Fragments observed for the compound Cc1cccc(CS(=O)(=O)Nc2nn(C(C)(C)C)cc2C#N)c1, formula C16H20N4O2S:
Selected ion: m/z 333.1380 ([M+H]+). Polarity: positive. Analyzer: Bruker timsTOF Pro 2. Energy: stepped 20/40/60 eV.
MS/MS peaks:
77.039, 8; 79.054, 7; 103.055, 6; 105.071, 100; 121.052, 33; 213.114, 19; 259.065, 3; 277.076, 7
Collision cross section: 172.7
